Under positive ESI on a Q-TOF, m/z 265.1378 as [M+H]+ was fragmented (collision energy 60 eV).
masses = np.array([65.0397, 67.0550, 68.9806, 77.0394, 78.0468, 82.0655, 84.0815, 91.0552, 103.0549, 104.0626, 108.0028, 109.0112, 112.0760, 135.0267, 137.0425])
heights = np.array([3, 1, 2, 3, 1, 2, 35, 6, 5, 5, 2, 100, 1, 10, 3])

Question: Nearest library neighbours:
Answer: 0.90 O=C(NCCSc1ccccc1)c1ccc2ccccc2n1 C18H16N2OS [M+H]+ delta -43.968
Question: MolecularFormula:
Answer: C14H20N2OS
Question: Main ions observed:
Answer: 137.0425 C8H9S+, 135.0267 C8H7S+, 109.0112 C6H5S+, 84.0815 C5H10N+, 77.0394 C6H5+
Question: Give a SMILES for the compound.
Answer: O=C(NCCSc1ccccc1)C1CCCNC1
